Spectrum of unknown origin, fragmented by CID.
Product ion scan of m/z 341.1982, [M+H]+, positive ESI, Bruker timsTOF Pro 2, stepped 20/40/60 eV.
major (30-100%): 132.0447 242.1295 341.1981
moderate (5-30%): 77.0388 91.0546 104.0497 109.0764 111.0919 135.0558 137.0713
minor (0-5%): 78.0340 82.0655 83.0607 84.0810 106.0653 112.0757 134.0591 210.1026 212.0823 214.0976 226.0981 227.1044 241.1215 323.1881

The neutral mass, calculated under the [M+H]+ assumption, is 341.1982 - 1.0073 = 340.1909 Da.
36 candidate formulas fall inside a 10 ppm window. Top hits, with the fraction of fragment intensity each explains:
C16H25FN4O3 -0.4 ppm, 61%
C19H24N4O2 +2.9 ppm, 98%
C14H25ClN8 +5.4 ppm, 62%
C12H21FN10O +7.5 ppm, 97%
Coverage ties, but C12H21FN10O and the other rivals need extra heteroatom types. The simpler C19H24N4O2 is right (+2.9 ppm; RDBE 10).
Fragment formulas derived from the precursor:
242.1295 C14H16N3O+, loss of C5H9NO
137.0713 C7H9N2O+, loss of C12H16N2O
135.0558 C7H7N2O+, loss of C12H18N2O
132.0447 C8H6NO+, loss of C11H19N3O
109.0764 C6H9N2+, loss of C13H16N2O2
104.0497 C7H6N+, loss of C12H19N3O2
77.0388 C6H5+, loss of C13H20N4O2; phenyl
Here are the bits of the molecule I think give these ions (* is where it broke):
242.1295 *Cc1cccc(NC(=O)c2cc(CC)nn2C)c1
137.0713 *C(=O)c1cc(CC)nn1C
135.0558 *C(=O)c1cc(CC)nn1C
132.0447 *Cc1cccc(NC(*)=O)c1
Everything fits CCc1cc(C(=O)Nc2cccc(CN3CCCCC3=O)c2)n(C)n1, a C19H24N4O2 molecule.
